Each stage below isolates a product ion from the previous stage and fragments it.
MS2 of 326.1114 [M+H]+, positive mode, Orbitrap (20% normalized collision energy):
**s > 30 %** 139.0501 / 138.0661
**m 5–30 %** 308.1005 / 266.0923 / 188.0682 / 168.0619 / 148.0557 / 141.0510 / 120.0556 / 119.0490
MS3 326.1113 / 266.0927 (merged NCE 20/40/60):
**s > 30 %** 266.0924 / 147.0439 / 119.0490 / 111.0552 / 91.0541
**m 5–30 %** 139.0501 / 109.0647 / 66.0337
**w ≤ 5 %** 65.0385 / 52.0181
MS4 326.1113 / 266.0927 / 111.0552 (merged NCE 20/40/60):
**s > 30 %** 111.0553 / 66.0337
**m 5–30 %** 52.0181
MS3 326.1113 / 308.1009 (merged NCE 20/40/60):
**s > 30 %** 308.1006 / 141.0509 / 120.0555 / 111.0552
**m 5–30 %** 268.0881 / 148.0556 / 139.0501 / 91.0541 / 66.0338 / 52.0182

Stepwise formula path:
C15H15F3N3O2+, minus F3H3 gives C15H12N3O2+
C15H15F3N3O2+, minus H2O gives C15H13F3N3O+
formula	C15H14F3N3O2
smiles	c1cccc(C(CO)NC(=O)c2cnc(C)cn2)c1C(F)(F)F
